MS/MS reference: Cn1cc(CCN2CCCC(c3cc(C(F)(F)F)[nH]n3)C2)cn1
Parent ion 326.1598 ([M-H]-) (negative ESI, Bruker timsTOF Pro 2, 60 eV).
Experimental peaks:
**Big peaks [over 30%]** 161.033
**Mid-size peaks [5 to 30%]** 113.021,148.025,173.021,174.041,175.049,202.060,203.080
